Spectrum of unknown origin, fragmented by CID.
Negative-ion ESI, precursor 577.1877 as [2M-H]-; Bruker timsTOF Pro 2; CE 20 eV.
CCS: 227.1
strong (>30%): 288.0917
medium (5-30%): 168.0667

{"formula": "C12H19NO5S", "smiles": "CC(CS(C)(=O)=O)N(C(=O)C1CC1C(=O)O)C1CC1", "name": "2-[cyclopropyl(1-methanesulfonylpropan-2-yl)carbamoyl]cyclopropane-1-carboxylic acid"}
